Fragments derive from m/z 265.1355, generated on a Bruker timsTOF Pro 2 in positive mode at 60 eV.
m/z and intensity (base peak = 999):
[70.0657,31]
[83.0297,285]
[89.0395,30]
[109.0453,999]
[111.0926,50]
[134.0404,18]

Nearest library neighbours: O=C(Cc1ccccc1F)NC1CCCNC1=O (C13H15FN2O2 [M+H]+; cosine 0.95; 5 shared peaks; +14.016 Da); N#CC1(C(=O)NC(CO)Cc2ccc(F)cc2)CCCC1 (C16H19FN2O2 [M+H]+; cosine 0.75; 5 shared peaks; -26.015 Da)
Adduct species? [M+H]+
Exact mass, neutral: 264.1274
Formulas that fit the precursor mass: C7H17FN8S (+0.5 ppm), C14H17FN2O2 (+3.1 ppm), C9H17F5N2O (+8.0 ppm); 14 CHNOPSFCl formulas within 10 ppm
Empirical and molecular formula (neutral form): C14H17FN2O2
Composition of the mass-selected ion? C14H18FN2O2+
Rings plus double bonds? 7
Compound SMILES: CN1CCC(N(C)C(=O)Cc2cccc(F)c2)C1=O
